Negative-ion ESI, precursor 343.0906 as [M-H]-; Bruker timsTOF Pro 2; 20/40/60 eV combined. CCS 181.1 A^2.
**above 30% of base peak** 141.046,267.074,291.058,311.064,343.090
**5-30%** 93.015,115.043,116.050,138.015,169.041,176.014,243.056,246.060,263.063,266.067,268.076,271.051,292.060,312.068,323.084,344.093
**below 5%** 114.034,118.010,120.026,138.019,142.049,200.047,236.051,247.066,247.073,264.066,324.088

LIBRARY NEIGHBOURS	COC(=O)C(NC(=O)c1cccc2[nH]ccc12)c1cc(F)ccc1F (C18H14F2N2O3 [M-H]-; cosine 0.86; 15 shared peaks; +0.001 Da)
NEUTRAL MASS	344.0972
FORMULA	C18H14F2N2O3
FRAGMENTS	323.084 C18H12FN2O3-, 311.064 C17H9F2N2O2-, 267.074 C16H9F2N2-, 243.056 C16H7N2O-, 169.041 C10H5N2O-, 141.046 C9H5N2-, 138.015 C7H2F2N-, 115.043 C8H5N-
GROUPS	ester, amide, methoxy, benzene ring, indole, aryl fluoride
SMILES	COC(=O)C(NC(=O)c1cccc2[nH]ccc12)c1ccc(F)cc1F
NAME	methyl 2-(2,4-difluorophenyl)-2-[(1H-indol-4-yl)formamido]acetate
